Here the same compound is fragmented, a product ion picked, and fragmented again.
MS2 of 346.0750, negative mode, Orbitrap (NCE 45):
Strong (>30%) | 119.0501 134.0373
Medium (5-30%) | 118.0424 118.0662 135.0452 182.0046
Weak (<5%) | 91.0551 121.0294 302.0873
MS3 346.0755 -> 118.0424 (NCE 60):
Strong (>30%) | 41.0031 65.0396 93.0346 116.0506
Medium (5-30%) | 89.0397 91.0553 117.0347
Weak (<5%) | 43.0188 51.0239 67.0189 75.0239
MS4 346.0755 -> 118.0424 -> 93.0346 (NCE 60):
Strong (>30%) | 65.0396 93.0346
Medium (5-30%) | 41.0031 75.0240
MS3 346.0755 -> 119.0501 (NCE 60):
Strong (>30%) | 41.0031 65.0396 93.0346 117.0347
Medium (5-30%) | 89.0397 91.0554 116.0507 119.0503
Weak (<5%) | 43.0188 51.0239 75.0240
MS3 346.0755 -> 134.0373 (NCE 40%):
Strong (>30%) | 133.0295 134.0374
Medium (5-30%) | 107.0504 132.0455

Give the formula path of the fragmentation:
C17H16NO5S- -(C9H10NO4S)-> C8H6O- -(C2H)-> C6H5O-
C17H16NO5S- -(C9H9NO4S)-> C8H7O-
C17H16NO5S- -(C9H10NO3S)-> C8H6O2-
PRECURSOR_TYPE: [M-H]-
Write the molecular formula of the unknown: C17H17NO5S
What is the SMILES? O=C(O)c1cccc(CCNS(=O)(=O)c2ccc3c(c2)CCO3)c1
